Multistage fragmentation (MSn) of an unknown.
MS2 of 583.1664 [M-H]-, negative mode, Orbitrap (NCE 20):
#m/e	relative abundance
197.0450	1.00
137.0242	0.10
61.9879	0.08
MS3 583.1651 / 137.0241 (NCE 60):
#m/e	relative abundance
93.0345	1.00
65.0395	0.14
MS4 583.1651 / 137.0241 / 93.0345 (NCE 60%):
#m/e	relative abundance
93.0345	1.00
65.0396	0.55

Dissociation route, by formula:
C26H31O15-, minus C19H26O12 gives C7H5O3-, minus CO2 gives C6H5O-
- So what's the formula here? C26H32O15
- Resolved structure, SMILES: OC1(COC(=O)c2cc(OC)c(O)c(OC)c2)COC(OC2C(Oc3ccc(O)cc3)OC(CO)C(O)C2O)C1O
- Which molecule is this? Seguinoside F
